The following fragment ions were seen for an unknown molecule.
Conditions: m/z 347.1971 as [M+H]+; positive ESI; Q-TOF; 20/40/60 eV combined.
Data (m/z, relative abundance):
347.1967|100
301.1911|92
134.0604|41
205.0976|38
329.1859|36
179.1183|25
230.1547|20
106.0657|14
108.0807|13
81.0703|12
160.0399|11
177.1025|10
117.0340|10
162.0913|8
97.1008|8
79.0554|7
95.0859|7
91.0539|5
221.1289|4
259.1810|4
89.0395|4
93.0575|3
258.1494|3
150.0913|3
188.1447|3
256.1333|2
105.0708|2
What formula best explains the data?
C19H26N2O4
Tentative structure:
CCNC(=O)c1ccc(NC(=O)CC2(C(=O)O)CCCCC2)c(C)c1
